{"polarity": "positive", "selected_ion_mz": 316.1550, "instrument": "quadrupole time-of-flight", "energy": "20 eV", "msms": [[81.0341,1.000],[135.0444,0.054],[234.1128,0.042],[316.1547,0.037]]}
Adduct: [M+H]+
Formula: C18H21NO4
Rdbe: 9
Groups: amide, alcohol, benzene ring, furan
Smiles: O=C(c1ccc(CO)cc1)N(Cc1ccco1)CC1CCCO1
